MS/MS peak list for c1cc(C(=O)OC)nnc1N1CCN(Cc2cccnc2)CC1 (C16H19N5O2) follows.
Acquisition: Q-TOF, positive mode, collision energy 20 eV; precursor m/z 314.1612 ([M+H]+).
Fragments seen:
# STRONG
282.136 [C15H16N5O+] 314.162 [C16H20N5O2+]
# MEDIUM
94.066 [C6H8N+] 180.077 [C8H10N3O2+] 221.104 [C10H13N4O2+]
# WEAK
254.130
